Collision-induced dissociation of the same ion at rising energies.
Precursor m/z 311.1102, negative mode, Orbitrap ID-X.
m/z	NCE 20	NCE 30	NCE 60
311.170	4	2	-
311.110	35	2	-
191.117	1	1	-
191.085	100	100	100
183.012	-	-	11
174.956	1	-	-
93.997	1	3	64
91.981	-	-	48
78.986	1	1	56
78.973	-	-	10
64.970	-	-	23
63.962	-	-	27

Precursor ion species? [M-H]-
Annotate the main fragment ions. 191.085 C7H15N2O2S-, 93.997 CH4NO2S-, 91.981 CH2NO2S-, 78.986 CH3O2S-, 64.970 HO2S-, 63.962 O2S-
Composition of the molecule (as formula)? C11H24N2O4S2
Please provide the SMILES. O=S(=O)(CCCC)N1CCCCC1CNS(C)(=O)=O
